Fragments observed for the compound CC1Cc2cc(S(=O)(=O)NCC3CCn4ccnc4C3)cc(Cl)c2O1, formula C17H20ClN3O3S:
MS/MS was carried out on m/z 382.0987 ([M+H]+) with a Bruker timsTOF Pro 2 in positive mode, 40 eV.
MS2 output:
m/z | 83.0611 | 103.0549 | 121.0766 | 135.0920 | 150.1034 | 151.1106 | 152.1185 | 167.0261 | 183.0212 | 214.9936 | 230.9883 | 382.0995
Height | 8.5 | 3.4 | 49.1 | 6.5 | 5.6 | 3.4 | 5.9 | 42.6 | 33.4 | 9.9 | 24.1 | 100.0
assignment | C4H7N2+ | C8H7+ | C7H9N2+ | C8H11N2+ | C8H12N3+ | - | C8H14N3+ | C9H8ClO+ | - | C9H8ClO2S+ | C9H8ClO3S+ | C17H21ClN3O3S+
CCS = 190.8
